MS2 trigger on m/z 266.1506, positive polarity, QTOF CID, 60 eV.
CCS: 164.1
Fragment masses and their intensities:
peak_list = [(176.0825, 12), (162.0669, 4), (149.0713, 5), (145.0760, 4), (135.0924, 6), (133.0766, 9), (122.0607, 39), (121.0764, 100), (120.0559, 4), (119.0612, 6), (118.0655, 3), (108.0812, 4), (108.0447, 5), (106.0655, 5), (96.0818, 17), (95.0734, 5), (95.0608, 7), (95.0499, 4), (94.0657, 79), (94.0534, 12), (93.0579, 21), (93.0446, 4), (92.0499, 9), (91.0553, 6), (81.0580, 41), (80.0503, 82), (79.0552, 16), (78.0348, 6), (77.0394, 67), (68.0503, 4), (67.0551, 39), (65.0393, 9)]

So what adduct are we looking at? [M+H]+
Empirical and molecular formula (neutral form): C13H19N3O3
Molecular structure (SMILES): CCN(CC(=O)O)C(=O)c1cnc(C)nc1C(C)C
